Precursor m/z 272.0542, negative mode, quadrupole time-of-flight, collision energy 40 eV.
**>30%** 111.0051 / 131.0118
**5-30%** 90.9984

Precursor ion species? [M-H]-
Deduce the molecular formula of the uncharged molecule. C12H10F3NO3
Identify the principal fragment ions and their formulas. 131.0118 C6H2F3-, 111.0051 C6HF2-, 90.9984 C6F-
Does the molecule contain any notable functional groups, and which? carboxylic acid; amide; benzene ring; pyrrolidine; aryl fluoride
Canonical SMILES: c1cc(F)c(F)c(F)c1C(=O)N1CCC(C(=O)O)C1
